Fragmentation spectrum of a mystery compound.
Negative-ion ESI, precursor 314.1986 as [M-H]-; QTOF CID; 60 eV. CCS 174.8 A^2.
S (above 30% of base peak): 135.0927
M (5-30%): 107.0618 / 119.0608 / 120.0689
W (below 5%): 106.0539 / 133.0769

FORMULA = C17H25N5O
SMILES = CC(C)c1nc2c([nH]1)CC(C(=O)NCCCn1cccn1)CC2
